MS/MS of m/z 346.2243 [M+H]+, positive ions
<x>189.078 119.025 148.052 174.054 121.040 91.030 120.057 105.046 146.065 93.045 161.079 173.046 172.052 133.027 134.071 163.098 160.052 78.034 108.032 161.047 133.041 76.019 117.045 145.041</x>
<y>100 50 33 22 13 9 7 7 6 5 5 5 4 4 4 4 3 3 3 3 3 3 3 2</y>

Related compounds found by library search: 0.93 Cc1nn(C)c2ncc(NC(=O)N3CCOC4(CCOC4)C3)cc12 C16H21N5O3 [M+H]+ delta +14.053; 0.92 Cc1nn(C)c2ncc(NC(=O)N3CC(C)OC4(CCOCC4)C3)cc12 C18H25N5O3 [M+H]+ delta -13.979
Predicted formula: C18H27N5O2
Which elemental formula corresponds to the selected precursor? C18H28N5O2+
Structure, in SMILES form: Cc1nn(C)c2ncc(NC(=O)NCCOC3CCCCC3C)cc12
Name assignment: 3-{1,3-dimethyl-1H-pyrazolo[3,4-b]pyridin-5-yl}-1-{2-[(2-methylcyclohexyl)oxy]ethyl}urea
MS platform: Bruker timsTOF Pro 2
CE: 60 eV
CCS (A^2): 187.0
